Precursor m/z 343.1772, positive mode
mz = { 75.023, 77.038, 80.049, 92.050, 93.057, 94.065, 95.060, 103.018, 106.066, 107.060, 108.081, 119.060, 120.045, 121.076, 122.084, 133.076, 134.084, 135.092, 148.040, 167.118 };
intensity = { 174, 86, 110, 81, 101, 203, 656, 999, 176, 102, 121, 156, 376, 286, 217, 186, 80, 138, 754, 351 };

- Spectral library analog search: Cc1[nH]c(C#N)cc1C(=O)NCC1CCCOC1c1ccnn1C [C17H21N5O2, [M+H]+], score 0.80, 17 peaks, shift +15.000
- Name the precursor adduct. [M+H]+
- Molecular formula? C18H22N4O3
- Any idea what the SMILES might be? c1cc(C2OCCCC2CNC(=O)c2ccc(C(N)=O)cc2)n(C)n1
- Record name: N1-{[(2R,3S)-2-(1-methyl-1H-pyrazol-5-yl)oxan-3-yl]methyl}benzene-1,4-dicarboxamide
- MS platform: Bruker timsTOF Pro 2
- Collision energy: 60 eV
- Collision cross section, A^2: 175.0
